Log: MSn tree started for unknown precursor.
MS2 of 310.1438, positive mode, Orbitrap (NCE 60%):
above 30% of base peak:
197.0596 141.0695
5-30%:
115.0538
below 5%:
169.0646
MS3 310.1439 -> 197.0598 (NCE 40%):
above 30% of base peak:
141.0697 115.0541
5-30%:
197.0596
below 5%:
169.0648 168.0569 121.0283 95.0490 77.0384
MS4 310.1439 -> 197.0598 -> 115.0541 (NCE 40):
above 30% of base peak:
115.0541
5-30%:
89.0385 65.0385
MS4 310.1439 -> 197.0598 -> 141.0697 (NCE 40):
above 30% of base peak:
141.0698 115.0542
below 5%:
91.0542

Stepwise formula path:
C19H20NO3+ -(C6H11NO)-> C13H9O2+ -(C2O2)-> C11H9+
adduct	[M+H]+
formula	C19H19NO3
smiles	O=C(c1ccc(Oc2ccccc2)cc1)N1C2CCC1COC2
